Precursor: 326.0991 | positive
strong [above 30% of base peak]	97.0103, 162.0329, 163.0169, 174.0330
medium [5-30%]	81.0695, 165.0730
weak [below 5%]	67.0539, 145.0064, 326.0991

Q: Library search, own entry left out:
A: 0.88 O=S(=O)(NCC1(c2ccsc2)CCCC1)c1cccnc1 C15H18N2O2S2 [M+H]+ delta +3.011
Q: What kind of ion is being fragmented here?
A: [M+H]+
Q: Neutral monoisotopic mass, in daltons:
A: 325.0919
Q: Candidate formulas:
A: C14H19N3O2S2 (-0.1 ppm), C8H18F3N3O5S (-0.3 ppm), C10H15F3N5O2P (+0.9 ppm), C10H16FN3O8 (-1.0 ppm), C8H17Cl2N9O (-4.6 ppm); 32 CHNOPSFCl formulas within 5 ppm
Q: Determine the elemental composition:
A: C14H19N3O2S2
Q: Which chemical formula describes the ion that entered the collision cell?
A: C14H20N3O2S2+
Q: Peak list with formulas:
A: 174.0330 C5H8N3O2S+; 165.0730 C10H13S+; 162.0329 C4H8N3O2S+; 97.0103 C5H5S+; 81.0695 C6H9+
Q: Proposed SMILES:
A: Cn1cnc(S(=O)(=O)NCC2(c3cccs3)CCCC2)c1
Q: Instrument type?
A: Orbitrap ID-X
Q: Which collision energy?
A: NCE 30%
